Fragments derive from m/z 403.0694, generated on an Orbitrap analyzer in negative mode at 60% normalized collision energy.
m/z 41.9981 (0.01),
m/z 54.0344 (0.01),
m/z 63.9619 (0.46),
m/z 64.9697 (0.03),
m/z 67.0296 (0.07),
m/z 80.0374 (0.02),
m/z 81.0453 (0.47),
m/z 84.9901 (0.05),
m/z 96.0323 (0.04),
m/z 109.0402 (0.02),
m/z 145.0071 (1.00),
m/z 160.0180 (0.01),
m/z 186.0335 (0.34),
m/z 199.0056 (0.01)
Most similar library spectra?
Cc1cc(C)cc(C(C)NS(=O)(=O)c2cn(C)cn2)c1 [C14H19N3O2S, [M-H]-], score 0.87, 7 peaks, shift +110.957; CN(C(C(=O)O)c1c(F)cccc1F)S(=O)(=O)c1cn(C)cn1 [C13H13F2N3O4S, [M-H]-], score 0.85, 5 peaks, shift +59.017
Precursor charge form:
[M-H]-
Give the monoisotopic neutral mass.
404.0766
Candidate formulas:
C15H15F3N4O4S (+0.2 ppm), C12H22ClFN4O4S2 (+2.9 ppm), C12H22ClF5N2OS2 (-3.8 ppm); 123 CHNOPSFCl formulas within 5 ppm
Composition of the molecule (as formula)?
C15H15F3N4O4S
Major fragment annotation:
81.0453 C4H5N2-, 67.0296 C3H3N2-, 63.9619 O2S-
Resolved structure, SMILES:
Cn1cnc(S(=O)(=O)NC2CCN(c3cccc(OC(F)(F)F)c3)C2=O)c1
